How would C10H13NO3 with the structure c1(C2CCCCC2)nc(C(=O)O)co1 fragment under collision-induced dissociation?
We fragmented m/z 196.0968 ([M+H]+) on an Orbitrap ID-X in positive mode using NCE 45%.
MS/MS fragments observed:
196.0969 56 C10H14NO3+
150.0915 53 C9H12NO+
114.0186 39 C4H4NO3+
96.0080 41 C4H2NO2+
95.0855 84
86.0035 11
83.0855 100 C6H11+
80.0494 11 C5H6N+
68.0130 11 C3H2NO+
67.0541 22 C5H7+
55.0542 92 C4H7+
